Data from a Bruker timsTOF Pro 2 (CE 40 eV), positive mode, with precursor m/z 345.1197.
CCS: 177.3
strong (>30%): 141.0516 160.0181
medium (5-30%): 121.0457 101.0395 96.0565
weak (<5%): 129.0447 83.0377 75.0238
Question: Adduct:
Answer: [M+H]+
Question: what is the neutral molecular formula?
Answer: C14H18F2N4O2S
Question: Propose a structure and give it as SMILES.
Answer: CC(c1ccc(F)cc1F)n1cc(CCS(=O)(=O)N(C)C)nn1
